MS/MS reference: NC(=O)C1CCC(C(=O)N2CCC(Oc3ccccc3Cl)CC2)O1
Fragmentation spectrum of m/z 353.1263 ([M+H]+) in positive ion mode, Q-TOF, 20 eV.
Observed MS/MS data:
strong (>30%): 308.106
medium (5-30%): 280.111 336.101 353.127
Collision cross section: 182.4
